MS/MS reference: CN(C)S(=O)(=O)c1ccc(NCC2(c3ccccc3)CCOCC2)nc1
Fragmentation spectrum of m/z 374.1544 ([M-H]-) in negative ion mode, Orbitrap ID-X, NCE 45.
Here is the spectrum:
    (93.0456, 18) C5H5N2-
    (140.1079, 3)
    (159.0817, 13) C11H11O-
    (161.0973, 4) C11H13O-
    (169.0079, 100) C6H5N2O2S-
    (170.0154, 3) C6H6N2O2S-
    (214.0658, 3) C8H12N3O2S-
